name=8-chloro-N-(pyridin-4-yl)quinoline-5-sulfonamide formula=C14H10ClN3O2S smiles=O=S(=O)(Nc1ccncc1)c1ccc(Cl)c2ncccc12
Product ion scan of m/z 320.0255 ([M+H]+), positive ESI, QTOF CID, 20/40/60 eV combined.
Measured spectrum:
[67.0421,0.22]
[93.0457,0.09]
[94.0533,0.58] [C5H6N2+]
[126.0346,0.09] [C9H4N+]
[127.0424,0.17] [C9H5N+]
[157.0075,0.11] [C5H5N2O2S+]
[162.0116,0.37]
[164.0250,0.02]
[220.0868,0.03]
[221.0953,0.03]
[320.0258,1.00] [C14H11ClN3O2S+]
CCS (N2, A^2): 173.4
